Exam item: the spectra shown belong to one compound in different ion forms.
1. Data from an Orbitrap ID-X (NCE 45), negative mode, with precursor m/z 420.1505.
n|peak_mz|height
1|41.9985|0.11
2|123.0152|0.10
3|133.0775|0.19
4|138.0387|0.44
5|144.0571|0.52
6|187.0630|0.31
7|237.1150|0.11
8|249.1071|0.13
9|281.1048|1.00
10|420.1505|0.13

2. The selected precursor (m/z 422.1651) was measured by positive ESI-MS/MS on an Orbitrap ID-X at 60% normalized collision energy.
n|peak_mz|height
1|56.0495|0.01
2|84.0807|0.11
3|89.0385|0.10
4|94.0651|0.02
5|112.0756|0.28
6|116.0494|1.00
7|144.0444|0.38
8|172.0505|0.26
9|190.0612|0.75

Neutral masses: 421.1578 from 420.1505 as [M-H]-, 421.1578 from 422.1651 as [M+H]+.
formula: C22H23N5O2S
fragments: from the [M-H]- precursor, 281.1048 C15H13N4O2-, 249.1071 C13H17N2OS-, 187.0630 C9H7N4O-, 144.0571 C8H6N3-, 138.0387 C7H8NS-
smiles: CSc1cccc(NC(=O)C2CCN(C(=O)c3cc(-c4ccncc4)n[nH]3)CC2)c1
name: N-[3-(METHYLSULFANYL)PHENYL]-1-[5-(PYRIDIN-4-YL)-1H-PYRAZOLE-3-CARBONYL]PIPERIDINE-4-CARBOXAMIDE
